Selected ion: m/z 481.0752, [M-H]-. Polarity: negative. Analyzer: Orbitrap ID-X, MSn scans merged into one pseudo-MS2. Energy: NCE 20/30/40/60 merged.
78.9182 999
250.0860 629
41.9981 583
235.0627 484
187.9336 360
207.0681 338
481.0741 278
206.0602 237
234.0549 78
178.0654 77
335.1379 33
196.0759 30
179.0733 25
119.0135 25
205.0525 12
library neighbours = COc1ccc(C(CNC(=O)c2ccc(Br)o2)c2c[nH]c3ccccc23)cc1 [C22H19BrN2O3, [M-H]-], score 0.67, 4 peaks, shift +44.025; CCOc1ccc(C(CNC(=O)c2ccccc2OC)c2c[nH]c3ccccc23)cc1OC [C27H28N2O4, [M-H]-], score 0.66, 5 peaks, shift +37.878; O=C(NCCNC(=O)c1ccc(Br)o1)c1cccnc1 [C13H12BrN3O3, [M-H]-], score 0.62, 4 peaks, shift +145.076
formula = C24H23BrN2O4
groups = amide, methoxy, benzene ring, indole, furan, aryl bromide
smiles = CCOc1ccc(C(CNC(=O)c2ccc(Br)o2)c2c[nH]c3ccccc23)cc1OC
